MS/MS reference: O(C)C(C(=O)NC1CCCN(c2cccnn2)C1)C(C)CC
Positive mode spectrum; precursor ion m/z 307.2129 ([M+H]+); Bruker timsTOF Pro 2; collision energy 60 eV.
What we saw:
HIGH (over 30%): 134.0717 [C7H8N3+],108.0562 [C5H6N3+],162.1029 [C9H12N3+],120.0563 [C6H6N3+]
MID (5 to 30%): 81.0454 [C4H5N2+],107.0609 [C6H7N2+],96.0567 [C4H6N3+],133.0637
